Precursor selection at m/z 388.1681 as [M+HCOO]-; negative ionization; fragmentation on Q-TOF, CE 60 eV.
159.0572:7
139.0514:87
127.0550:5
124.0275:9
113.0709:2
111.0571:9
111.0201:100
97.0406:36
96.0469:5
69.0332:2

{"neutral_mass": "343.1696", "formula": "C19H22FN3O2", "smiles": "CC(NC(=O)NC1CC1c1ccc2ccccc2c1)C(=O)NCCF"}
